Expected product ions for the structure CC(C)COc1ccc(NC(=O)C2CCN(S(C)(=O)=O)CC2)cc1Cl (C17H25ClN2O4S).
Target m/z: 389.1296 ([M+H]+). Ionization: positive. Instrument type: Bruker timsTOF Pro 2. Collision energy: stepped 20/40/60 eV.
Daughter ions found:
389.130 10 C17H26ClN2O4S+
200.084 7 C10H15ClNO+
190.054 40 C7H12NO3S+
162.059 100 C6H12NO2S+
144.021 3 C6H7ClNO+
108.012 16 C2H6NO2S+
84.081 46 C5H10N+
83.073 5 C5H9N+
82.065 7 C5H8N+
